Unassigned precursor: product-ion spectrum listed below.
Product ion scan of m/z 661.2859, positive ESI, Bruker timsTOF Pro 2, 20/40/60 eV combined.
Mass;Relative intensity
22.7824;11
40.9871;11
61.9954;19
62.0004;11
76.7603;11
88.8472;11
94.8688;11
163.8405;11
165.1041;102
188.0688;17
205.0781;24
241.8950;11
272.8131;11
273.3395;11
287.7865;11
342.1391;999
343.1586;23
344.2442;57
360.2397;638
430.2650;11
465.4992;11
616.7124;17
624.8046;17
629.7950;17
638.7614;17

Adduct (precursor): [2M+Na]+
Candidate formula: C15H21N5OS
Please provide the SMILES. CCn1cc(NC(=O)NCCN2CCc3sccc3C2)cn1
